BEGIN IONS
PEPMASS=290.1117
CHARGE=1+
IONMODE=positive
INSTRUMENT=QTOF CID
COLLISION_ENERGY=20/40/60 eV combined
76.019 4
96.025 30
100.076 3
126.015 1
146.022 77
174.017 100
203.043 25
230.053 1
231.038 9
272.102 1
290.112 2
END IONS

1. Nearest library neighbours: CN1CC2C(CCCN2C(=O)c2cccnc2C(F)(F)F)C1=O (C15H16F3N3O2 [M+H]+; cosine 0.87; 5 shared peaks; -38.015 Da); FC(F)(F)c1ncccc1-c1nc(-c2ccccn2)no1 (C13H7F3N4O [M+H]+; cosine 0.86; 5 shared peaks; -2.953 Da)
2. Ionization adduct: [M+H]+
3. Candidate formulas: C12H14F3N3O2 (+2.1 ppm), C11H19ClF3NO2 (-4.2 ppm), C8H21FN3O3PS (+6.6 ppm), C9H15N5O6 (+7.6 ppm), C7H17F2N5O3S (+8.3 ppm); 27 CHNOPSFCl formulas within 10 ppm
4. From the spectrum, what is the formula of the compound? C12H14F3N3O2
5. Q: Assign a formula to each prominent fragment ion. 203.043 C8H6F3N2O+; 174.017 C7H3F3NO+; 146.022 C6H3F3N+
6. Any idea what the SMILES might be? CC(C)NC(=O)CNC(=O)c1cccnc1C(F)(F)F
